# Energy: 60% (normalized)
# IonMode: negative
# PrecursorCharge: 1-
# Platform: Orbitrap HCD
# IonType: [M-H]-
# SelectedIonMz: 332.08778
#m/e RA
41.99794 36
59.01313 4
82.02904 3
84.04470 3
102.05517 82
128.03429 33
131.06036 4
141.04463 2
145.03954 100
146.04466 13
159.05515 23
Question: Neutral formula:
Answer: C15H15N3O6
Question: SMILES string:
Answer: O=C(O)CCC(NC(=O)Cn1cnc2ccccc2c1=O)C(=O)O
